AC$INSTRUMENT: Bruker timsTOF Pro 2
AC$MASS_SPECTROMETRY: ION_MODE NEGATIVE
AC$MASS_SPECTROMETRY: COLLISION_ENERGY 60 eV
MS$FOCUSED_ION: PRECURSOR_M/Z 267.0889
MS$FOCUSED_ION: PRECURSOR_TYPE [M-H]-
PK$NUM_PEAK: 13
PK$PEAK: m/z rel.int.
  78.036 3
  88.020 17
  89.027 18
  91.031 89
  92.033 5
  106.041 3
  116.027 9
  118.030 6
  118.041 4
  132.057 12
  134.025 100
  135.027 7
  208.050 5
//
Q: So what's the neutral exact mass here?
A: 268.0960
Q: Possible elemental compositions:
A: C6H14ClFN8O (-0.5 ppm), C14H12N4O2 (+0.6 ppm), C8H18Cl2N6 (-3.1 ppm), C9H12F4N4O (+5.4 ppm); 23 CHNOPSFCl formulas within 10 ppm
Q: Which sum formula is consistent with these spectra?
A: C14H12N4O2
Q: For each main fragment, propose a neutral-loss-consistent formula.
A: 134.025 C7H4NO2-; 132.057 C7H6N3-; 118.041 C6H4N3-; 118.030 C7H4NO-; 116.027 C6H2N3-; 89.027 C6H3N-; 88.020 C6H2N-
Q: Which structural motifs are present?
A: amide; phenol; benzene ring; pyridine
Q: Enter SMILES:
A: Cc1nnc2ccc(C(=O)Nc3ccccc3O)cn12
